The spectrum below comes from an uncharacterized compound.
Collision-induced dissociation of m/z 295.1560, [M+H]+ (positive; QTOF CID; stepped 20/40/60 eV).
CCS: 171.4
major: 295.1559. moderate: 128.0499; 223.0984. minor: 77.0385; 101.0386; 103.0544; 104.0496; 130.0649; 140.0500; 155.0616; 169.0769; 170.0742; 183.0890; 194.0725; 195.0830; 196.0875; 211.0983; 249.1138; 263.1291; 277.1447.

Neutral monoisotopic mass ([M+H]+): 295.1560 - 1.0073 = 294.1487 Da
The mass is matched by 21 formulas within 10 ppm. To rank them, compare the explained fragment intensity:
C17H18N4O +2.3 ppm, 93%
C10H15FN10 +7.5 ppm, 84%
C9H22N6O3S +4.5 ppm, 61%
Checked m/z 277.1447 again - fits C17H17N4+ under C17H18N4O, nothing fits under C10H15FN10.
Formula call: C17H18N4O | +2.3 ppm | RDBE 11
Sub-formulas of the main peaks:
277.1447 C17H17N4+, loss of water (H2O)
249.1138 C15H13N4+, loss of C2H6O
223.0984 C13H11N4+, loss of C4H8O
211.0983 C12H11N4+, loss of C5H8O
Observed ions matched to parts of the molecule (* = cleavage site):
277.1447 *CC1CCN(c2cc(-c3ccccc3)nc3ccnn23)C1
249.1138 *CCN(C*)c1cc(-c2ccccc2)nc2ccnn12
211.0983 *N(*)c1cc(-c2ccccc2)nc2ccnn12
Compound: OCC1CCN(c2cc(-c3ccccc3)nc3ccnn23)C1; Formula: C17H18N4O
